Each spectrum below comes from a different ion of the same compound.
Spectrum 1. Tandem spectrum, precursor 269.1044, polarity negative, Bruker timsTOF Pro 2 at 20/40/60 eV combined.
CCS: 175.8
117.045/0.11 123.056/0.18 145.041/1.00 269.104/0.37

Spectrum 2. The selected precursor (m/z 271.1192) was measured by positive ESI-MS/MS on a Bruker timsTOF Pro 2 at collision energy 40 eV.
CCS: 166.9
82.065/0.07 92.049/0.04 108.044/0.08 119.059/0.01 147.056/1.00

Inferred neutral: 270.1117 from 269.1044 as [M-H]-; 270.1119 from 271.1192 as [M+H]+
formula	C14H14N4O2
fragments	from the [M+H]+ precursor, 147.056 C8H7N2O+, 108.044 C6H6NO+, 92.049 C6H6N+, 82.065 C5H8N+
smiles	C(NC(=O)c1ccn(C)c1)c1ccc2[nH]c(=O)[nH]c2c1
